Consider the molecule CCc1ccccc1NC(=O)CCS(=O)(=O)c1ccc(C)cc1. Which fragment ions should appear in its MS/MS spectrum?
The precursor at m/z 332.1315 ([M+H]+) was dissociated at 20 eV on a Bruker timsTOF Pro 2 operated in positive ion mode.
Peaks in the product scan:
strong (>30%): 139.022 [C7H7OS+]
medium (5-30%): 141.018 176.108 [C11H14NO+] 211.043 [C10H11O3S+] 332.131 [C18H22NO3S+]
weak (<5%): 122.097 [C8H12N+] 151.076 158.097 [C11H12N+]
